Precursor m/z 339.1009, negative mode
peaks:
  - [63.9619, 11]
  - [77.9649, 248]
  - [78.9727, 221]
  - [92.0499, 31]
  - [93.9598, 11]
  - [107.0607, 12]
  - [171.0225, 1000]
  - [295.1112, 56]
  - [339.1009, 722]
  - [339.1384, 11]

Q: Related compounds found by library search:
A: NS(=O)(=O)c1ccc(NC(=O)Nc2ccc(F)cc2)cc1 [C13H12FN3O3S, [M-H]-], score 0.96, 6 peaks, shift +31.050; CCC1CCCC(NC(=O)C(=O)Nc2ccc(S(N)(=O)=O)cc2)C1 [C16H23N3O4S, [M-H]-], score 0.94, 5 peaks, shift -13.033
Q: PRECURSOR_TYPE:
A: [M-H]-
Q: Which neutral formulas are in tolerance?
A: C16H21O6P (+1.8 ppm), C15H17FN2O6 (+3.3 ppm), C15H20N2O5S (-3.3 ppm), C13H14F2N6O3 (-4.0 ppm), C11H21F5N2S2 (+4.5 ppm); 42 CHNOPSFCl formulas within 5 ppm
Q: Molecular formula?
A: C15H20N2O5S
Q: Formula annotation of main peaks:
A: 295.1112 C14H19N2O3S-; 92.0499 C6H6N-; 78.9727 HNO2S-; 77.9649 NO2S-
Q: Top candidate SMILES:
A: CC1(C)CC(CCC(=O)Nc2ccc(S(N)(=O)=O)cc2)C(=O)O1
Q: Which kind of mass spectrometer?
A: Orbitrap ID-X
Q: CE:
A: stepped or merged NCE 20/45/60
